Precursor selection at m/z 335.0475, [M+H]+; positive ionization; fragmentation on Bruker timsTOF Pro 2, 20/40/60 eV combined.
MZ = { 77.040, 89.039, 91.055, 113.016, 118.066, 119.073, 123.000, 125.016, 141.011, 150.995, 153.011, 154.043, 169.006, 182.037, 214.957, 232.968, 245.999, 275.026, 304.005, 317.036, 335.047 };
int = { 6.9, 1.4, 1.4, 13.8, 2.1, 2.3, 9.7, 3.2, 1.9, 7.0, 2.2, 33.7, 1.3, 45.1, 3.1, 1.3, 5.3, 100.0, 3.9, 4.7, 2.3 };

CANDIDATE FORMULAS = C12H15ClN2O5S (+3.6 ppm), C11H17Cl2FO6 (+4.8 ppm), C10H9ClF6N4 (-5.3 ppm); 115 CHNOPSFCl formulas within 10 ppm
FORMULA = C12H15ClN2O5S
FRAGMENTS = 275.026 C10H12ClN2O3S+, 182.037 C9H9ClNO+, 154.043 C8H9ClN+
GROUPS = carboxylic acid; amide; sulfonamide; benzene ring; aryl chloride
SMILES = CNC(=O)c1cc(Cl)c(C)c(S(=O)(=O)NCCC(=O)O)c1
